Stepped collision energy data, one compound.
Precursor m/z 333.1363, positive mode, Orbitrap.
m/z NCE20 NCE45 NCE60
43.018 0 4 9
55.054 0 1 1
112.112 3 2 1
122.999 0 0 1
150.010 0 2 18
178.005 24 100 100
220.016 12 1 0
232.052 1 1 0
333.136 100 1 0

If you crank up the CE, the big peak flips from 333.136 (C18H22ClN2O2+) to 178.005 (C9H5ClNO+).
Adduct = [M+H]+
Fragments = 220.016 C11H7ClNO2+, 178.005 C9H5ClNO+, 150.010 C8H5ClN+
Formula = C18H21ClN2O2
Smiles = Cc1onc(-c2ccccc2Cl)c1C(=O)N1CC(C)CC(C)C1
